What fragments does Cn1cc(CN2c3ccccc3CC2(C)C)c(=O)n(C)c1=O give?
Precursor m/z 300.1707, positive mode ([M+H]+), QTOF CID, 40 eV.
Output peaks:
Product m/z:
160.1124 153.0663 145.0891 96.0448
Rel. Int.:
9 59 4 100
label:
[C11H14N+] [C7H9N2O2+] [C10H11N+] -
CCS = 169.5
